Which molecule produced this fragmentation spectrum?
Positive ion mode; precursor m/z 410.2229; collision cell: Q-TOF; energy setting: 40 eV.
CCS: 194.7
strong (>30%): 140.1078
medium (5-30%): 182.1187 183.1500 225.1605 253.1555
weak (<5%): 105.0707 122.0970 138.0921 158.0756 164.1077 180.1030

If [M+H]+ is correct, the neutral compound is 410.2229 - 1.0073 = 409.2156 Da.
Q: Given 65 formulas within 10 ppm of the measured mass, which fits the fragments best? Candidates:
C14H26F3N9O2 -1.3 ppm, 100%
C19H31N5O3S +2.1 ppm, 100%
C24H28FN3O2 -2.3 ppm, 100%
NOTE: C19H31N5O3S and C14H26F3N9O2 tie on coverage -> reporting C19H31N5O3S (+2.1 ppm, RDBE 7)
Subformula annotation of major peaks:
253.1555 C13H21N2O3+, loss of C6H11N3S
225.1605 C12H21N2O2+, loss of C7H11N3OS
183.1500 C10H19N2O+, loss of C9H13N3O2S
182.1187 C10H16NO2+, loss of C9H16N4OS
158.0756 C6H12N3S+, loss of C13H20N2O3
140.1078 C8H14NO+, loss of C11H18N4O2S
138.0921 C8H12NO+, loss of C11H20N4O2S
Best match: CC(=O)N1CCC(CCC(=O)N(C)CC(=O)Nc2nnc(CC(C)C)s2)CC1 [C19H31N5O3S]
